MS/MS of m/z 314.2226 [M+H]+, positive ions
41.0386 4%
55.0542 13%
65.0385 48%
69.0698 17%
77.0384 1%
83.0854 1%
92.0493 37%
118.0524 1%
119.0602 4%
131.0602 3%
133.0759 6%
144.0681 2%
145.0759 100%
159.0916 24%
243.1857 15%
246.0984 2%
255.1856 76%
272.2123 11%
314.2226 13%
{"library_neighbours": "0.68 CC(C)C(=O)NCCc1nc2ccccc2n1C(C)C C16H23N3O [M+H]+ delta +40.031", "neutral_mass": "313.2154", "formula": "C19H27N3O", "precursor_ion": "C19H28N3O+", "fragments": "255.1856 C17H23N2+, 159.0916 C10H11N2+, 145.0759 C9H9N2+", "smiles": "CC(=O)NCCc1nc2ccccc2n1CCC1CCCCC1", "instrument": "Orbitrap ID-X, MSn scans merged into one pseudo-MS2", "collision_energy": "NCE 20/40/45/60 merged"}
